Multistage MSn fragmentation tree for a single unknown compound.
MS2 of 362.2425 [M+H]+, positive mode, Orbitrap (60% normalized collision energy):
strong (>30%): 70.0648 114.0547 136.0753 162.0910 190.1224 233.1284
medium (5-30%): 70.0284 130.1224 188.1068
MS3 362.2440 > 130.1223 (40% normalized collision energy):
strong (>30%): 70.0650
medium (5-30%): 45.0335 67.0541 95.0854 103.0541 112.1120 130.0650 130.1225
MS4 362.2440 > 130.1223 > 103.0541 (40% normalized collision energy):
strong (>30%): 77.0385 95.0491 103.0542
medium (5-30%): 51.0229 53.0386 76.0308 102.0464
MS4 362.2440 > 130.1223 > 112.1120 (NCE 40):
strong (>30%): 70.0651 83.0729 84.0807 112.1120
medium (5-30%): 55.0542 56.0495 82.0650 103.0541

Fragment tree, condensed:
C20H32N3O3+ -(C13H16N2O2)-> C7H16NO+ -(H2O)-> C7H14N+
FORMULA	C20H31N3O3
SMILES	COc1ccccc1N1CCC(NC(=O)N2CCCC2CC(C)O)CC1
